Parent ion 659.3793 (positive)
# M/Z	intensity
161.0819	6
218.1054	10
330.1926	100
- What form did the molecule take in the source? [2M+H]+
- Empirical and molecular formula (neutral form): C17H23N5O2
- formula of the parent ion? C34H47N10O4+
- Label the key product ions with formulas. 330.1926 C17H24N5O2+, 218.1054 C10H12N5O+, 161.0819 C8H9N4+
- What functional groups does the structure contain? amide; benzene ring
- Best-matching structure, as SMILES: C(=O)(NCC(=O)Nc1ccc(-n2cncn2)cc1)C(C)C(C)(C)C
- Instrument: Bruker timsTOF Pro 2
- CE: 60 eV
- CCS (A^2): 260.4
